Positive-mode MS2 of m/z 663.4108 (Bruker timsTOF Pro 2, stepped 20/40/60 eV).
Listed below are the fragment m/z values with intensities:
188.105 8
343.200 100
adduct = [2M+Na]+
fragments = 343.200 C18H28N2NaO3+, 188.105 C10H15NNaO+
formula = C18H28N2O3
smiles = Cc1ccc(CN(CCO)C(=O)NC2CC(C)OC(C)C2)cc1
